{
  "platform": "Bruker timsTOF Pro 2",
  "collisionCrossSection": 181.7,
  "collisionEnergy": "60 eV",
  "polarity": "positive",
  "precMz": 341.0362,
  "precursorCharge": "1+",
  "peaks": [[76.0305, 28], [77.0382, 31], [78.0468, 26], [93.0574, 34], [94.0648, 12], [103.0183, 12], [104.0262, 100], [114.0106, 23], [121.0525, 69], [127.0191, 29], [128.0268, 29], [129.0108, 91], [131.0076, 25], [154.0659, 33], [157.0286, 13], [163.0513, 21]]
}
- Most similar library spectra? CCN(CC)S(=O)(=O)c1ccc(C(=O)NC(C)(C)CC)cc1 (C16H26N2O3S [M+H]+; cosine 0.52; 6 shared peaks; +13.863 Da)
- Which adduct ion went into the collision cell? [M+H]+
- Neutral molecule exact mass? 340.0285
- Formulas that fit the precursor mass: C14H13ClN2O4S (+1.4 ppm), C11H20Cl2F2OS2 (-3.4 ppm), C14H6FN6O2P (+4.5 ppm), C17H6F6O (-9.9 ppm); 135 CHNOPSFCl formulas within 10 ppm
- MolecularFormula: C14H13ClN2O4S
- What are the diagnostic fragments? 77.0382 = phenyl
- Structure, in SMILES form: COc1ccc(Cl)c(NS(=O)(=O)c2ccc(C(N)=O)cc2)c1
